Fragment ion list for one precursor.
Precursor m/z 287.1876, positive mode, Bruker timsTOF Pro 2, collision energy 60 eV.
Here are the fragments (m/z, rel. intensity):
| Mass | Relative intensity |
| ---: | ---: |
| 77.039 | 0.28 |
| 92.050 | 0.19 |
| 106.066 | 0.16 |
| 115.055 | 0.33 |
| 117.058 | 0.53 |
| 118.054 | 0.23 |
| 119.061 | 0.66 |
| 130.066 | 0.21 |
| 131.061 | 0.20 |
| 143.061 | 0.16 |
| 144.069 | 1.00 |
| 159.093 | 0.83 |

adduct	[M+H]+
neutral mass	286.1794
precursor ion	C16H23N4O+
diagnostic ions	77.039 = phenyl
formula	C16H22N4O
groups	urea, benzene ring, pyrazole
smiles	Cn1nc(CCNC(=O)NC2CCCC2)c2ccccc21
